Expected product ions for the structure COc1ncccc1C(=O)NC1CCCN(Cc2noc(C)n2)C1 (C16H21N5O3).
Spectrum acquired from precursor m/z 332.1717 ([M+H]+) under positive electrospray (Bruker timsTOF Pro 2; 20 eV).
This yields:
Peak m/z = 96.081 136.040 180.114 248.140 332.173
Height = 9.6 2.3 7.6 100.0 46.3
ion = [C6H10N+] [C7H6NO2+] [C9H14N3O+] [C13H18N3O2+] [C16H22N5O3+]
